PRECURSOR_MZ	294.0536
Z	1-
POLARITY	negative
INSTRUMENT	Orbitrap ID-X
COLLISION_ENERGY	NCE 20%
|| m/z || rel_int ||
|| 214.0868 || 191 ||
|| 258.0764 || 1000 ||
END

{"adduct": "[M+Cl]-", "formula": "C14H13NO4", "fragments": "258.0764 C14H12NO4-; 214.0868 C13H12NO2-", "groups": "carboxylic acid; amide; benzene ring; furan", "smiles": "Cc1cc(NC(=O)c2ccoc2C)ccc1C(=O)O"}
